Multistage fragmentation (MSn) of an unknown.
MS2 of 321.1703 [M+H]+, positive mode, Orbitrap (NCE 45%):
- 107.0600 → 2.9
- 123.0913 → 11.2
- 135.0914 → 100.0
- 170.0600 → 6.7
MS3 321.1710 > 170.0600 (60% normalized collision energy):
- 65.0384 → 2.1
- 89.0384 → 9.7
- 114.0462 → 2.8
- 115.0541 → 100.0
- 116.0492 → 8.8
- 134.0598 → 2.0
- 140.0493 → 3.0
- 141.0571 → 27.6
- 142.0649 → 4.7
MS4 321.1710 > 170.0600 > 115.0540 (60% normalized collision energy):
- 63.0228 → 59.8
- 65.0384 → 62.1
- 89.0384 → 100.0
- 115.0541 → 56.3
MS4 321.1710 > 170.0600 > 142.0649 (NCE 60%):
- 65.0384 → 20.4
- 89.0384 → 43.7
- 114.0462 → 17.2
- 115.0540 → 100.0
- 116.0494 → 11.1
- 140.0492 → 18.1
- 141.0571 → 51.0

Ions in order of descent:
C19H21N4O+ -(C8H13N3)-> C11H8NO+ -(C2HNO)-> C9H7+
C19H21N4O+ -(C8H13N3)-> C11H8NO+ -(CO)-> C10H8N+
Formula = C19H20N4O
Smiles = O=C(NCc1cnn2c1CCCC2)c1ccc(-n2cccc2)cc1
